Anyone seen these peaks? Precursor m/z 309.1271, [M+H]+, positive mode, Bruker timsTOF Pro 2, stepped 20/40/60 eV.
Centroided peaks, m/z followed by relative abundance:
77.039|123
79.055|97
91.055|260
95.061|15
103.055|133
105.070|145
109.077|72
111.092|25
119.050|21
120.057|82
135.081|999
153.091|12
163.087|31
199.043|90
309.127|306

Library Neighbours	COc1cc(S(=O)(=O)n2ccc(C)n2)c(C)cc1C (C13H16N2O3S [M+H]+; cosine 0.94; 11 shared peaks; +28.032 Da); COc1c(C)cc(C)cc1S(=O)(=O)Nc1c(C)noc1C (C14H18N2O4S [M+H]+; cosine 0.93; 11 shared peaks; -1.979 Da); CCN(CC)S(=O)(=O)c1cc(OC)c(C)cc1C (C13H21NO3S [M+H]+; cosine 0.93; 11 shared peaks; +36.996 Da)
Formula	C15H20N2O3S
Precursor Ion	C15H21N2O3S+
Diagnostic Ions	77.039 = phenyl
Rdbe	7
Smiles	CCc1nc(C)cn1S(=O)(=O)c1cc(OC)c(C)cc1C
